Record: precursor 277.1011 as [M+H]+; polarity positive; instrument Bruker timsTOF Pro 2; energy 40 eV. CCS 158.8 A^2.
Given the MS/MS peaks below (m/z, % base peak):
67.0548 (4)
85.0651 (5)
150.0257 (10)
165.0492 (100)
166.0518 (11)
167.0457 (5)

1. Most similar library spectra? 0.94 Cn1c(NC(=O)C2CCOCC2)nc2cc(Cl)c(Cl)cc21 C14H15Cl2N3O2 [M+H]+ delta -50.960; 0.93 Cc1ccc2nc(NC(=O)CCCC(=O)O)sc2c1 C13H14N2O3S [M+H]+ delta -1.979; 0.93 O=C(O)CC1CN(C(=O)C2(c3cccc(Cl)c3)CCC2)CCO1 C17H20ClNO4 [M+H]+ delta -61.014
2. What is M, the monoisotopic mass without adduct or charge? 276.0932
3. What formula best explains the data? C14H16N2O2S
4. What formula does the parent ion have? C14H17N2O2S+
5. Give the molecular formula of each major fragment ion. 165.0492 C8H9N2S+, 150.0257 C7H6N2S+, 85.0651 C5H9O+, 67.0548 C5H7+
6. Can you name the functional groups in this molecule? benzene ring; thiazole
7. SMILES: Cn1c(=NC(=O)C2CCOCC2)sc2ccccc21
